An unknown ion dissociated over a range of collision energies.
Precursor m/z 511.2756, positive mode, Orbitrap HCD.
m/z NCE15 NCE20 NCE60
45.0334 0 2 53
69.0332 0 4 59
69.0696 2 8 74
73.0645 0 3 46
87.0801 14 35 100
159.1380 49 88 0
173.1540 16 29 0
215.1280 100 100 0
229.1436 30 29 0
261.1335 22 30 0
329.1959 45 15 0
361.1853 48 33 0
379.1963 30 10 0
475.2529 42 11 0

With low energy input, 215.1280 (C11H19O4+) is the prominent product ion; with high energy input, 87.0801 (C5H11O+) is.
- By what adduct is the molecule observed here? [M+H]+
- Which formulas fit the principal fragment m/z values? 475.2529 C23H39O10+; 379.1963 C17H31O9+; 361.1853 C17H29O8+; 329.1959 C17H29O6+; 261.1335 C12H21O6+; 229.1436 C12H21O4+; 215.1280 C11H19O4+; 173.1540 C10H21O2+
- Anyone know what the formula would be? C23H42O12
- Structure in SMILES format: CCC(C)C(O)C(=O)OC(C(=O)OC(C(=O)OCC(O)C(O)C(O)C(O)CO)C(C)CC)C(C)C
